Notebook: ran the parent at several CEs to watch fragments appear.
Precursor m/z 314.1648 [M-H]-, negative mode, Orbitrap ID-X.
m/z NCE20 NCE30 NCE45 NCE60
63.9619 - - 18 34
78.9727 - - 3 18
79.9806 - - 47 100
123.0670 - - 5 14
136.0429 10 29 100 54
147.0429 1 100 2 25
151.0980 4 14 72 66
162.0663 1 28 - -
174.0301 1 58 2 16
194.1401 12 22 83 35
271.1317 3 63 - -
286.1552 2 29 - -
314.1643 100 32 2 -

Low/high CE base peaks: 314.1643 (C13H24N5O2S-) / 79.9806 (H2NO2S-).
1. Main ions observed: 194.1401 C9H16N5-; 151.0980 C7H11N4-; 136.0429 C4H10NO2S-; 123.0670 C5H7N4-; 79.9806 H2NO2S-; 78.9727 HNO2S-; 63.9619 O2S-
2. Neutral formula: C13H25N5O2S
3. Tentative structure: CCCCS(=O)(=O)NCCNc1cc(NCC)nc(C)n1
